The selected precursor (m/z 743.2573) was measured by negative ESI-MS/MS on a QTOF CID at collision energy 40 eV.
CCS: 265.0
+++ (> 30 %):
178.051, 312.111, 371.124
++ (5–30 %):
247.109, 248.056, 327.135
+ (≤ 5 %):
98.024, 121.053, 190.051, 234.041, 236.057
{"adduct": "[2M-H]-", "formula": "C19H20N2O6", "fragments": "371.124 C19H19N2O6-, 327.135 C18H19N2O4-, 178.051 C9H8NO3-", "groups": "carboxylic acid, amide, lactam, methoxy, benzene ring, furan", "smiles": "C1C(=O)N(c2cc(C)ccc2OC)CC1C(=O)NCc1ccc(C(=O)O)o1"}
